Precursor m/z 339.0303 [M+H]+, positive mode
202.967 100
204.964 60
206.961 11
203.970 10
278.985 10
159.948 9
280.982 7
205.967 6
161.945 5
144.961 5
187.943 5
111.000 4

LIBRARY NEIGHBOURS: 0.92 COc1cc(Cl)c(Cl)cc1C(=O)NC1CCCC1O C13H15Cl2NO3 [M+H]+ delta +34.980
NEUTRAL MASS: 338.0225
FORMULA: C15H12Cl2N2O3
PRECURSOR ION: C15H13Cl2N2O3+
FRAGMENTS: 278.985 C13H7Cl2NO2+, 202.967 C8H5Cl2O2+, 159.948 C6H2Cl2O+
SMILES: COc1cc(Cl)c(Cl)cc1C(=O)Nc1cccc(C(N)=O)c1
INSTRUMENT: Bruker timsTOF Pro 2
COLLISION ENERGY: 40 eV
CCS: 180.2
